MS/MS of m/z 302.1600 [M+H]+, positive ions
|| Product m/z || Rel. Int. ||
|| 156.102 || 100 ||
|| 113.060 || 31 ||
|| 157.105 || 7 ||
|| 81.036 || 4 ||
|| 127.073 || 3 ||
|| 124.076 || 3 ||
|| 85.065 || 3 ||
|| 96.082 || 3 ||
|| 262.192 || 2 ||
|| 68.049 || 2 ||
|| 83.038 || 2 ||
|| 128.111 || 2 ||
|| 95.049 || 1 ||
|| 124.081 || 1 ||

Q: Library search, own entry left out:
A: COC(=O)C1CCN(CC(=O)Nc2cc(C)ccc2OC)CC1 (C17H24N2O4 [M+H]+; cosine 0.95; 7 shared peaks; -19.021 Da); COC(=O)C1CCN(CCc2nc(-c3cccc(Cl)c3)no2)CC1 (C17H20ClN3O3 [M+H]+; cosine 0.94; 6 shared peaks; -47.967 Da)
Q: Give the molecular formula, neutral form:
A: C15H19N5O2
Q: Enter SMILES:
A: COC(=O)C1CCN(Cc2nnnn2-c2ccccc2)CC1
Q: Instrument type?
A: Bruker timsTOF Pro 2
Q: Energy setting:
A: 40 eV
Q: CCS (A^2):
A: 174.1
